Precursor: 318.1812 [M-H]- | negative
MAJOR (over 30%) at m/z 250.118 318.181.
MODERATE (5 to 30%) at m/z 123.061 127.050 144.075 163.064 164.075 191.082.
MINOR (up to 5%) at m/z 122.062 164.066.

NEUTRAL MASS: 319.1896
CANDIDATE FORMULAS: C12H26ClN7O (-0.8 ppm), C17H25N3O3 (-3.5 ppm), C15H30NO4P (-8.7 ppm), C8H21F4N9 (+9.0 ppm); 17 CHNOPSFCl formulas within 10 ppm
FORMULA: C17H25N3O3
SMILES: CN(CC(N)=O)CC(=O)NCc1ccccc1OC1CCCC1
INSTRUMENT: Bruker timsTOF Pro 2
COLLISION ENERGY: 20 eV
CCS: 179.3
